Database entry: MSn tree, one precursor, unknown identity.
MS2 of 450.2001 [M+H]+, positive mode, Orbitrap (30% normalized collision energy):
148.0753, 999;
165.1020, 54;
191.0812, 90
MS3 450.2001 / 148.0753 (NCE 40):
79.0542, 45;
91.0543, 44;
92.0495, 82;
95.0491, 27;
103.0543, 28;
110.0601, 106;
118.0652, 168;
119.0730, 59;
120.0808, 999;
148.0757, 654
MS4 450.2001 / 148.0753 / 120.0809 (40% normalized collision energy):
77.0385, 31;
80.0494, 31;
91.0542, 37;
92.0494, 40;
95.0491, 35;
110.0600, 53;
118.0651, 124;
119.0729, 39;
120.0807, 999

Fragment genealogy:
C23H27F3N3O3+, minus C14H17F3N2O2 gives C9H10NO+, minus CO gives C8H10N+
Composition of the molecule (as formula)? C23H26F3N3O3. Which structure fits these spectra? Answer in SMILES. C1COCCC1C(NC(=O)NCc1cc2c([nH]c1=O)CCC2)c1cccc(C(F)(F)F)c1.
